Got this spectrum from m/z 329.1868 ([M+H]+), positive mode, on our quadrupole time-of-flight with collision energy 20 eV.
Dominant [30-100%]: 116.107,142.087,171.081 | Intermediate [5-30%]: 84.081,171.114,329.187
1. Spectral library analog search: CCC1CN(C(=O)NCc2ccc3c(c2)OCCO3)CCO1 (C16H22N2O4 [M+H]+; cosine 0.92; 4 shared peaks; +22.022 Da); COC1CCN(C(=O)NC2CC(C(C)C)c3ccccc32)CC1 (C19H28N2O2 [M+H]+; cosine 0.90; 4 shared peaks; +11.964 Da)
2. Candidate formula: C19H24N2O3
3. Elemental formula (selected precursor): C19H25N2O3+
4. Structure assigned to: 3-methoxy-N-[(6-methoxynaphthalen-2-yl)methyl]piperidine-1-carboxamide
5. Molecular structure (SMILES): COc1ccc2cc(CNC(=O)N3CCCC(OC)C3)ccc2c1
